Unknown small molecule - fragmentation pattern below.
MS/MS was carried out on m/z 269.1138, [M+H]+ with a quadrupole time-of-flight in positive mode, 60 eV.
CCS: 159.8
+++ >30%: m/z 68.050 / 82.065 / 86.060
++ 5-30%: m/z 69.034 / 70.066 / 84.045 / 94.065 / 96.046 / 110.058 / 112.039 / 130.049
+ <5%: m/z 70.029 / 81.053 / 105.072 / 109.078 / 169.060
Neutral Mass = 268.1059
Precursor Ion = C12H17N2O5+
Fragments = 86.060 C4H8NO+, 82.065 C5H8N+, 68.050 C4H6N+
Formula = C12H16N2O5
Rdbe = 6
Groups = carboxylic acid, amide, morpholine
Smiles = Cc1noc(C)c1CC(=O)N1CCOCC1C(=O)O
